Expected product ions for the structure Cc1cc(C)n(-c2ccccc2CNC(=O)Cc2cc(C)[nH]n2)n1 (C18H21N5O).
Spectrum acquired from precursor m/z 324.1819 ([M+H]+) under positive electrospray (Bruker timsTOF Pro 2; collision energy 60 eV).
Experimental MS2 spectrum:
strong (>30%): 95.0609 [C5H7N2+] 115.0546 129.0589 [C9H7N+] 143.0735 144.0805 167.0732 [C12H9N+] 169.0769 [C11H9N2+] 170.0838 [C11H10N2+] 185.1078 [C12H13N2+]
medium (5-30%): 117.0576 [C8H7N+] 117.0704 127.0545 128.0546 130.0651 [C9H8N+] 141.0702 168.0790
Collision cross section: 179.8
